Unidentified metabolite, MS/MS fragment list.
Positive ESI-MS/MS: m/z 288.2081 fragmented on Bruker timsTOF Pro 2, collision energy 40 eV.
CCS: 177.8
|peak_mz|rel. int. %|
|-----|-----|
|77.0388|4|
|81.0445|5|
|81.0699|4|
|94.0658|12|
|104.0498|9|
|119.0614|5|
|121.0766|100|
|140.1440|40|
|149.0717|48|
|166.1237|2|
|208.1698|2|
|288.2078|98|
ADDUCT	[M+H]+
NEUTRAL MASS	287.1998
PRECURSOR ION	C17H26N3O+
FRAGMENTS	149.0717 C8H9N2O+, 140.1440 C9H18N+, 121.0766 C7H9N2+, 119.0614 C7H7N2+, 104.0498 C7H6N+, 94.0658 C6H8N+, 81.0445 C4H5N2+, 77.0388 C6H5+
FORMULA	C17H25N3O
RDBE	7
GROUPS	amide, pyrrolidine, imidazole
SMILES	c1ncn2c1CC(C(=O)N1CCC(C3CCCC3)C1)CC2
NAME	3-cyclopentyl-1-{5H,6H,7H,8H-imidazo[1,5-a]pyridine-7-carbonyl}pyrrolidine
